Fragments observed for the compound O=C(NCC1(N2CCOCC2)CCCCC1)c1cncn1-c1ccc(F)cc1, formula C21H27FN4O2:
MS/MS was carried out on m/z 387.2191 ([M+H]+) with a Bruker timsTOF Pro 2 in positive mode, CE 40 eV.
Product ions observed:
88.0761 / 3% <C4H10NO+>
95.0859 / 6% <C7H11+>
134.0406 / 3%
163.0677 / 10% <C9H8FN2+>
189.0467 / 100% <C10H6FN2O+>
206.0735 / 23% <C10H9FN3O+>
300.1515 / 32% <C17H19FN3O+>
